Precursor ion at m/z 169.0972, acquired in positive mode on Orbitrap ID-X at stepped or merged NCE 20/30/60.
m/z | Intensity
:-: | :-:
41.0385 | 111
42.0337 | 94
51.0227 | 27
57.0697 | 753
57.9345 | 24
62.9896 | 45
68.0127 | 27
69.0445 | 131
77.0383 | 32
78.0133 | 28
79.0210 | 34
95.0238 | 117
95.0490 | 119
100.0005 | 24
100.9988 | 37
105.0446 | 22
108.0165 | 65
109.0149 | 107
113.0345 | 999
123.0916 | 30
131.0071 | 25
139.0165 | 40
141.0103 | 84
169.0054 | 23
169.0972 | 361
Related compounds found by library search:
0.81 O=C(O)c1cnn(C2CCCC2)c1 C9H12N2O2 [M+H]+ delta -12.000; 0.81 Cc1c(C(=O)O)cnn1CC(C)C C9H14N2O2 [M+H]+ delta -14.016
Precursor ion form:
[M+H]+
neutral_monoisotopic_mass:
168.0899
Possible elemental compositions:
C8H12N2O2 (+0.3 ppm)
Elemental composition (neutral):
C8H12N2O2
Write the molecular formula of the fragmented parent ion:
C8H13N2O2+
Propose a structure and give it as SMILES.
CC(C)Cn1cc(C(=O)O)cn1
